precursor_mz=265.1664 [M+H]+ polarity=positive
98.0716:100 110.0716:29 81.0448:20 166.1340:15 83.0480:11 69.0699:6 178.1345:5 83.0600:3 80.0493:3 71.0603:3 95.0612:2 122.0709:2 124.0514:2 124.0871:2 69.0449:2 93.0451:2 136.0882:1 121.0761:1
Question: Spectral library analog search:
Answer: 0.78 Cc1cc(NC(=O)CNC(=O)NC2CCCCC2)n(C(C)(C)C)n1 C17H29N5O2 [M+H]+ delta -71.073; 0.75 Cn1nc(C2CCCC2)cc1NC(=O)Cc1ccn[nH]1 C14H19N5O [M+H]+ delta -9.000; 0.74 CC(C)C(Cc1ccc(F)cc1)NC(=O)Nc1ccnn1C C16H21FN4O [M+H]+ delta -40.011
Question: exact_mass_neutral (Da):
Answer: 264.1586
Question: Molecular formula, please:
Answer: C13H20N4O2
Question: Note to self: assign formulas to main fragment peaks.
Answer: 178.1345 C10H16N3+; 166.1340 C9H16N3+; 110.0716 C5H8N3+; 98.0716 C4H8N3+; 81.0448 C4H5N2+; 69.0699 C5H9+
Question: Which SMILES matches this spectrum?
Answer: CC(=O)NCC(=O)Nc1cc(C2CCCC2)nn1C
Question: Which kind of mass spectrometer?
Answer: Bruker timsTOF Pro 2
Question: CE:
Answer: 60 eV
Question: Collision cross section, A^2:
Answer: 165.7
